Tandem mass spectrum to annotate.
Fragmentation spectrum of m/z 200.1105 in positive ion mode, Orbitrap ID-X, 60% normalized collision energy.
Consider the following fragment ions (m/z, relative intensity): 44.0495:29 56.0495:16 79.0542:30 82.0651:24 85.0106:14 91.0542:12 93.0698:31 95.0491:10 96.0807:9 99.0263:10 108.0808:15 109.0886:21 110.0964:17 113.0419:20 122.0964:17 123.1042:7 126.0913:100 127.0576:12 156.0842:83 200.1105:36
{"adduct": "[M+H]+", "precursor_ion": "C10H18NOS+", "formula": "C10H17NOS", "name": "Cevimeline", "smiles": "C12(CSC(C)O1)CN1CCC2CC1"}
